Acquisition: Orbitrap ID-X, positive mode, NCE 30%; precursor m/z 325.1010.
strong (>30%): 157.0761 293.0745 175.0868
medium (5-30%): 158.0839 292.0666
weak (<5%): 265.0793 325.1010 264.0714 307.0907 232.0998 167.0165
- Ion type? [M+H]+
- State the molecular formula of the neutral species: C18H16N2O2S
- Structural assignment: COC(=O)c1ccccc1SCc1nc2ccccc2nc1C
